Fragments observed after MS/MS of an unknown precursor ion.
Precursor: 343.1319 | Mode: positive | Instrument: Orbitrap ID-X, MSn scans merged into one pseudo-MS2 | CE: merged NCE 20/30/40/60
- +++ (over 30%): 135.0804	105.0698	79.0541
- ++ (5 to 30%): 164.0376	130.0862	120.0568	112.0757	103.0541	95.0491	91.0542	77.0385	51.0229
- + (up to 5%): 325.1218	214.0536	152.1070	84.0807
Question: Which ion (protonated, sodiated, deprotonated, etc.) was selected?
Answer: [M+H]+
Question: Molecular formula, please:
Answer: C15H22N2O5S
Question: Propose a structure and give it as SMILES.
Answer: C1(C(=O)O)CCN(S(=O)(=O)NCCc2cccc(OC)c2)CC1
